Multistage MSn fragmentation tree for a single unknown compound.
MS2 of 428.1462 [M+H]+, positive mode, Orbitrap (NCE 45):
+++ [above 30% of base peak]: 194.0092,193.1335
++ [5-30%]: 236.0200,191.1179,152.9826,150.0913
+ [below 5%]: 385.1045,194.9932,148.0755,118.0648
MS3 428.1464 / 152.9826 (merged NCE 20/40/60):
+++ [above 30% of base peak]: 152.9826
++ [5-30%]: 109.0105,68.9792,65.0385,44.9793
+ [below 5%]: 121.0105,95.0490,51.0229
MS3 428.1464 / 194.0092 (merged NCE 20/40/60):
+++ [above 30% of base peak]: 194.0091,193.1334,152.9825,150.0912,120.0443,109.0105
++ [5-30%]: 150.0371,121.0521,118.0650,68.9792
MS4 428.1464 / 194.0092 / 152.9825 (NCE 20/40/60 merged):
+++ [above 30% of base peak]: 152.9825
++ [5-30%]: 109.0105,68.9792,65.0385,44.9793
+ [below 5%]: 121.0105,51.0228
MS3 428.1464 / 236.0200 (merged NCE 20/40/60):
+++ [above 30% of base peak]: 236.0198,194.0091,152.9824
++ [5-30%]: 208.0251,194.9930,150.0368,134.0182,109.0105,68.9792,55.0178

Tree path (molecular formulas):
C22H26N3O2S2+, minus C13H18N2O2 gives C9H8NS2+, minus C2H3N gives C7H5S2+
C22H26N3O2S2+, minus C11H16N2O gives C11H10NOS2+
Formula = C22H25N3O2S2
Smiles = COc1ccccc1N1CCN(C(=O)CCc2sc(C)nc2-c2cccs2)CC1
